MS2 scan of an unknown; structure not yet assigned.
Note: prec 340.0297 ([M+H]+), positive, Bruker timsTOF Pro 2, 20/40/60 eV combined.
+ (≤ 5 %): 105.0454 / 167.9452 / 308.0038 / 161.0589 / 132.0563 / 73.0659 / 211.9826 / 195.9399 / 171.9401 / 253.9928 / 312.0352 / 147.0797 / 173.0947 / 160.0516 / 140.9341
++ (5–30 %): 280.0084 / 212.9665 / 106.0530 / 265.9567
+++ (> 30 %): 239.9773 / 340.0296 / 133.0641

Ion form [M+H]+; neutral M computed as 340.0297 - 1.0073 = 339.0224.
Elemental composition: C13H14BrN3O3, +1.7 ppm, RDBE 8.
Working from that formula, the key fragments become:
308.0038 C12H11BrN3O2+, loss of methanol (CH4O)
280.0084 C11H11BrN3O+, loss of C2H4O2
265.9567 C9H5BrN3O2+, loss of C4H10O
239.9773 C8H7BrN3O+, loss of C5H8O2
211.9826 C7H7BrN3+, loss of C6H8O3
132.0563 C7H6N3+, loss of C6H9BrO3
73.0659 C4H9O+, loss of C9H6BrN3O2
Give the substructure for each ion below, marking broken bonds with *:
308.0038 *C(CC)C(=O)Nc1cc(-c2ccc(Br)o2)ncn1
265.9567 *C(=O)Nc1cc(-c2ccc(Br)o2)ncn1
239.9773 *Nc1cc(-c2ccc(Br)o2)ncn1
73.0659 *C(CC)OC
Best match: CCC(OC)C(=O)Nc1cc(-c2ccc(Br)o2)ncn1 [C13H14BrN3O3]
